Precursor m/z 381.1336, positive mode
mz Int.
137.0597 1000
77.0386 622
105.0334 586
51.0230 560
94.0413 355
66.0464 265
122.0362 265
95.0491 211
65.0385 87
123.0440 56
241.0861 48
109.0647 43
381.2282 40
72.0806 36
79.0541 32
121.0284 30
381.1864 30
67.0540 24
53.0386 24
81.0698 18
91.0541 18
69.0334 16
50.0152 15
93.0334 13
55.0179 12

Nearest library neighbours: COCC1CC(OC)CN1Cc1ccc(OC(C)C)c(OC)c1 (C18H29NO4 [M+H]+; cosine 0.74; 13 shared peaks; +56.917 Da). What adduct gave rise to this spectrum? [M+H-H2O]+. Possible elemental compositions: C22H22O7 (+0.8 ppm), C18H26F4OS2 (+1.9 ppm), C16H18N10OS (-4.2 ppm); 79 CHNOPSFCl formulas within 5 ppm. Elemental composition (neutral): C22H22O7. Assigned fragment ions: 137.0597 C8H9O2+, 105.0334 C7H5O+, 94.0413 C6H6O+, 77.0386 C6H5+, 51.0230 C4H3+. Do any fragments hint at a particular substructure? 105.0334 = benzoyl; 77.0386 = phenyl. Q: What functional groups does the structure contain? ester; alcohol; methoxy; benzene ring. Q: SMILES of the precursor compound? c1ccccc1C(=O)OC1C(O)C(COC(=O)c2ccccc2)=CC(OC)C1O. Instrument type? Orbitrap ID-X, MSn scans merged into one pseudo-MS2. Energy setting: merged NCE 20/30/40/60.
